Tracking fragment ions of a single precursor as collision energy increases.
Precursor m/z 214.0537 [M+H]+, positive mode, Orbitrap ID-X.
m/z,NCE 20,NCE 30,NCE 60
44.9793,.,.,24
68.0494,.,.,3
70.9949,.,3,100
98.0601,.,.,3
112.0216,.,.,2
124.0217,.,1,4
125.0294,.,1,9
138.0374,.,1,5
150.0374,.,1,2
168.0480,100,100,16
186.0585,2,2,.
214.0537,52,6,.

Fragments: 168.0480 C8H10NOS+
Formula: C9H11NO3S
Smiles: O=C(O)Cc1csc(C2CCOC2)n1
